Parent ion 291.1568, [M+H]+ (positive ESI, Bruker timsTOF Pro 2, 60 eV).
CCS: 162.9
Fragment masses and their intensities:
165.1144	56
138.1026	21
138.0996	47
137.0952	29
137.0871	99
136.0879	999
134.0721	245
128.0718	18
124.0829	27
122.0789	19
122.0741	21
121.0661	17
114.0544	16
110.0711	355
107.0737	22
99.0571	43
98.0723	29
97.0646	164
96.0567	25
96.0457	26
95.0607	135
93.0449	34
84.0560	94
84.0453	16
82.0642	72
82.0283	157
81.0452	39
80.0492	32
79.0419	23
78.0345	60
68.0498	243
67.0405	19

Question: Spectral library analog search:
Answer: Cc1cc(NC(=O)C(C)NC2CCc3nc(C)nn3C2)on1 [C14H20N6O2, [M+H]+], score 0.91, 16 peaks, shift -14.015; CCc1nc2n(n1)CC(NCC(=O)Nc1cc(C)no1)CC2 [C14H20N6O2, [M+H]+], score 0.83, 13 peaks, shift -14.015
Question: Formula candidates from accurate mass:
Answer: C13H18N6O2 (+1.4 ppm), C11H23N4O3P (-4.3 ppm), C12H22N2O6 (+6.0 ppm), C17H22O4 (-7.9 ppm), C13H20F6 (+9.0 ppm); 22 CHNOPSFCl formulas within 10 ppm
Question: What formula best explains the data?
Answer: C13H18N6O2
Question: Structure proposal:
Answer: n1c(C)nn2c1CCC(NCC(=O)Nc1cc(C)no1)C2
